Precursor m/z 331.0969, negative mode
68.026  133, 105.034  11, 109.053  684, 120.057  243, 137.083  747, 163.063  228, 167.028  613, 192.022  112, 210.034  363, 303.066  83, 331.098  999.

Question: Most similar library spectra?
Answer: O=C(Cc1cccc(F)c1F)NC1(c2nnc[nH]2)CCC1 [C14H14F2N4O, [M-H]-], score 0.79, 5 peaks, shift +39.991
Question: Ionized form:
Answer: [M-H]-
Question: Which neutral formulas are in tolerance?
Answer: C9H16F4N6OS (-0.2 ppm), C16H17ClN4O2 (+0.5 ppm), C18H17FO5 (-5.5 ppm), C12H12F4N6O (+10.0 ppm); 81 CHNOPSFCl formulas within 10 ppm
Question: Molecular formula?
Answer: C16H17ClN4O2
Question: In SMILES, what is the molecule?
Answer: C1Oc2ccc(Cl)cc2CC1C(=O)NC1(c2nnc[nH]2)CCC1
Question: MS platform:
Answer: Bruker timsTOF Pro 2
Question: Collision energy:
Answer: stepped 20/40/60 eV
Question: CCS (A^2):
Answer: 182.6
